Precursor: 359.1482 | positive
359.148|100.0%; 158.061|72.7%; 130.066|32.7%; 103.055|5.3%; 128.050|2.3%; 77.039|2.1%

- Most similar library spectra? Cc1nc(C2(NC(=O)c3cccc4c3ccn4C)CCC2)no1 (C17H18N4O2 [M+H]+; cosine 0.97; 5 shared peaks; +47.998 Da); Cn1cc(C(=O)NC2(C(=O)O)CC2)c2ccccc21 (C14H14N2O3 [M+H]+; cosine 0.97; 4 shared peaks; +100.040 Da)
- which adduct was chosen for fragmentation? [M+Na]+
- Which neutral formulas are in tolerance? C12H20N10S (-1.0 ppm), C19H20N4O2 (+1.1 ppm), C15H28O6S (-5.0 ppm), C16H30ClO3P (-9.3 ppm); 45 CHNOPSFCl formulas within 10 ppm
- Formula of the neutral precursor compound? C19H20N4O2
- Any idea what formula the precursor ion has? C19H20N4NaO2+
- Compound: 4-[2-(5-cyclopropyl-1,2,4-oxadiazol-3-yl)pyrrolidine-1-carbonyl]-1-methyl-1H-indole
- 2D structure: Cn1ccc2c(C(=O)N3CCCC3c3noc(C4CC4)n3)cccc21
- Instrument: Bruker timsTOF Pro 2
- Energy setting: 20/40/60 eV combined
- CCS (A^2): 192.8
